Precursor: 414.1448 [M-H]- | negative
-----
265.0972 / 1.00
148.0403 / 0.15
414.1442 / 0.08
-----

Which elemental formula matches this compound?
C24H21N3O4
Give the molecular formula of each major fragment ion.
265.0972 C16H13N2O2-, 148.0403 C8H6NO2-
Name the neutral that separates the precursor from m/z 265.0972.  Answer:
C8H7NO2
Predicted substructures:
amide; benzene ring; pyrimidine
Enter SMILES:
O=C(NO)c1ccc(Cn2c(=O)n(CCc3ccccc3)c(=O)c3ccccc32)cc1
MS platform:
Orbitrap ID-X
Which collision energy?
NCE 20
